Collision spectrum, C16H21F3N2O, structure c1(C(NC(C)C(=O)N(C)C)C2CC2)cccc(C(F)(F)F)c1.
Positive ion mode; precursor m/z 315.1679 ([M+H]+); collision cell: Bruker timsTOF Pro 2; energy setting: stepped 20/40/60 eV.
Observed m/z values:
# ABUNDANT
159.0424 [C8H6F3+]	199.0735 [C11H10F3+]	242.1154 [C13H15F3N+]
# LESS ABUNDANT
109.0456	115.0551	128.0628	129.0706	130.0784	159.0606 [C11H8F+]	160.0504 [C8H7F3+]	164.0440	177.0515 [C11H7F2+]	179.0674	315.1682 [C16H22F3N2O+]
# LOW ABUNDANCE
133.0456	197.0578 [C11H8F3+]
